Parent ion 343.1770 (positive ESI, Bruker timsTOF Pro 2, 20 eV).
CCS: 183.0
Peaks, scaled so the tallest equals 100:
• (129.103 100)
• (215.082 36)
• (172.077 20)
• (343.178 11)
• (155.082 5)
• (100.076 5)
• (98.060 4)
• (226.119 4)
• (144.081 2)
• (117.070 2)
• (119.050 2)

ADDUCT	[M+H]+
PRECURSOR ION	C18H23N4O3+
FRAGMENTS	215.082 C12H11N2O2+; 172.077 C11H10NO+; 129.103 C6H13N2O+
FORMULA	C18H22N4O3
RDBE	10
GROUPS	amide, urea, benzene ring, pyrrolidine
SMILES	c1(CNC(=O)N2CCC(C(=O)NC)C2)coc(-c2ccc(C)cc2)n1
